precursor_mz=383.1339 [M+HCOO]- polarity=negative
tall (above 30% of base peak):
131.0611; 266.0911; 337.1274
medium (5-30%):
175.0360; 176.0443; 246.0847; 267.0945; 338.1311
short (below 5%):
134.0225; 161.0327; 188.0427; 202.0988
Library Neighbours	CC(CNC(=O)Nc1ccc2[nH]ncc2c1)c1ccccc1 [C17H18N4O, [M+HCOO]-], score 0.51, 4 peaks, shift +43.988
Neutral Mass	338.1354
Formula	C16H17F3N4O
Fragments	337.1274 C16H16F3N4O-; 266.0911 C13H11F3N3-; 131.0611 C8H7N2-
Groups	amide, benzene ring, pyrimidine, trifluoromethyl
Smiles	n1c(C)cc(C(F)(F)F)nc1NCc1cccc(C(=O)NCC)c1
Name	N-ethyl-3-({[4-methyl-6-(trifluoromethyl)pyrimidin-2-yl]amino}methyl)benzamide
Instrument	Bruker timsTOF Pro 2
Collision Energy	40 eV
Ccs	188.2
